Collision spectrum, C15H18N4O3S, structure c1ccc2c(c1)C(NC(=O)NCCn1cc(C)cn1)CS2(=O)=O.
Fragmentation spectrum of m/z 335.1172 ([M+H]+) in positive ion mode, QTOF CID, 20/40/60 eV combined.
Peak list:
Dominant [over 30%]: 152.0825 | Intermediate [5 to 30%]: 83.0613 87.0561 109.0766 126.1032 253.0645 | Minor [up to 5%]: 103.0548 167.0170
Ion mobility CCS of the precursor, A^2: 177.2
